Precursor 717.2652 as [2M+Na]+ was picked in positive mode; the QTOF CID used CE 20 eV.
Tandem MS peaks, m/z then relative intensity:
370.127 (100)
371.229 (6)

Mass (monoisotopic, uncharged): 347.1382
What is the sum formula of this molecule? C19H17N5O2
